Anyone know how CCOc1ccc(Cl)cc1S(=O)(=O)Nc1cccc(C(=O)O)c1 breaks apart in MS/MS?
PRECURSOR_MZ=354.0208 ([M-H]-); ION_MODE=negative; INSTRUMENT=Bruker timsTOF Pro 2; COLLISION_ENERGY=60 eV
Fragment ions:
mass_to_charge = np.array([280.9899, 216.0198, 190.9568, 180.0442, 141.9830, 136.0419, 126.9955, 125.9880, 92.0508, 91.0417, 90.0336])
y = np.array([3, 3, 6, 2, 100, 5, 44, 58, 27, 2, 3])
ann = ["", "", "C6H4ClO3S-", "", "", "C7H6NO2-", "C6H4ClO-", "", "C6H6N-", "", "C6H4N-"]
Collision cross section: 174.2
